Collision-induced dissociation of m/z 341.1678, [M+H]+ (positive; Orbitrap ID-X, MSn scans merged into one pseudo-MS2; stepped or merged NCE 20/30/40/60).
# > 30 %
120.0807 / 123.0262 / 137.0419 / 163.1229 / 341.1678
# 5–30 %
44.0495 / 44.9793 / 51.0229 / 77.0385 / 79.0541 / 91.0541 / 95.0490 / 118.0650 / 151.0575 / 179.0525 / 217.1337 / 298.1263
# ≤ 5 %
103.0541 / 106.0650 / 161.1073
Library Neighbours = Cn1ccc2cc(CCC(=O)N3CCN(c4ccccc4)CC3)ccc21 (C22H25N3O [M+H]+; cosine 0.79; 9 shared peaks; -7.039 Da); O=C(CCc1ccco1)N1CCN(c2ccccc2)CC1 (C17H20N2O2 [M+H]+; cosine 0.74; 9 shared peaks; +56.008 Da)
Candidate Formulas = C20H24N2OS (-1.2 ppm), C22H25ClO (+3.3 ppm), C13H21FN8S (+3.3 ppm), C17H25FN2O2S (-4.6 ppm); 19 CHNOPSFCl formulas within 5 ppm
Formula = C20H24N2OS
Diagnostic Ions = 77.0385 = phenyl
Rdbe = 10
Smiles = Cc1ccc(SCCC(=O)N2CCN(c3ccccc3)CC2)cc1
Name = 3-(4-methylphenyl)sulfanyl-1-(4-phenylpiperazin-1-yl)propan-1-one
